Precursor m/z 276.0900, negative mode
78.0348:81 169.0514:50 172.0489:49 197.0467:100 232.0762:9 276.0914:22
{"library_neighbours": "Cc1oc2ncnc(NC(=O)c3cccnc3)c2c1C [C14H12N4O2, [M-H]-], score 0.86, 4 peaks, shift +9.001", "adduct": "[M-H]-", "formula": "C15H11N5O", "groups": "amide; pyridine; pyrimidine", "smiles": "O=C(Nc1ccc(-c2cncnc2)cn1)c1cccnc1", "instrument": "Bruker timsTOF Pro 2", "collision_energy": "40 eV", "ccs": "165.7"}
